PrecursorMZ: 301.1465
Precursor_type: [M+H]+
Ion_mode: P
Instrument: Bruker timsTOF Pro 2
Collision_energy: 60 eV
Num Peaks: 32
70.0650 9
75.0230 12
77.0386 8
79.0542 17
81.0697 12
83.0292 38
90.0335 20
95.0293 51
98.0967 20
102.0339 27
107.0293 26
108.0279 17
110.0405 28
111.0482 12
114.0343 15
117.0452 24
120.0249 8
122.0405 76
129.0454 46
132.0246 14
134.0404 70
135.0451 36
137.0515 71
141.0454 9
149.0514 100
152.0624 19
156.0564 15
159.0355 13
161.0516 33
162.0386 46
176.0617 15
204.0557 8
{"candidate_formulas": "C16H17FN4O (+1.9 ppm), C15H22ClFN2O (-4.2 ppm), C11H23F2N2O3P (-7.4 ppm); 33 CHNOPSFCl formulas within 10 ppm", "formula": "C16H17FN4O", "smiles": "Nc1c(C(=O)N2CCCC3CC32)cnn1-c1ccccc1F"}
